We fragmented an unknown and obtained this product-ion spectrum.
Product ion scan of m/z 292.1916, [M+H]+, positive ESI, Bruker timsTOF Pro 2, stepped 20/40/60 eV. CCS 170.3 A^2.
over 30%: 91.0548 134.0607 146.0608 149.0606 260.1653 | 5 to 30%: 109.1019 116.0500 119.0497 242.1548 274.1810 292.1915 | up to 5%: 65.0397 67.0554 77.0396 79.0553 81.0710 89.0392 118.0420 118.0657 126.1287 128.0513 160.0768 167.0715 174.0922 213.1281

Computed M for [M+H]+: 292.1916 - 1.0073 = 291.1843
10 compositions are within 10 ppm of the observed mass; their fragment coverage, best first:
C17H25NO3 +3.0 ppm, 92%
C10H25N7OS +0.7 ppm, 43%
C12H26ClN5O +6.0 ppm, 43%
C15H22FN5 -5.5 ppm, 27%
Chosen: C17H25NO3. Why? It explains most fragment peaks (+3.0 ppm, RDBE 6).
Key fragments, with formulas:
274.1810 C17H24NO2+, loss of water (H2O)
260.1653 C16H22NO2+, loss of methanol (CH4O)
242.1548 C16H20NO+, loss of CH6O2
149.0606 C9H9O2+, loss of C8H17NO
146.0608 C9H8NO+, loss of C8H18O2
134.0607 C8H8NO+, loss of C9H18O2
119.0497 C8H7O+, loss of C9H19NO2
116.0500 C8H6N+, loss of C9H20O3
91.0548 C7H7+, loss of C10H19NO3; benzyl/tropylium
Assign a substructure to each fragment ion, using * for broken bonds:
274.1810 *C1CCCCC1(C)CNC(=O)c1ccccc1COC
260.1653 *Cc1ccccc1C(=O)NCC1(C)CCCCC1O
242.1548 *Cc1ccccc1C(=O)NCC1(C)CCCCC1*
149.0606 *C(=O)c1ccccc1COC
Structure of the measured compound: N-[(2-hydroxy-1-methylcyclohexyl)methyl]-2-(methoxymethyl)benzamide, C17H25NO3, COCc1ccccc1C(=O)NCC1(C)CCCCC1O.
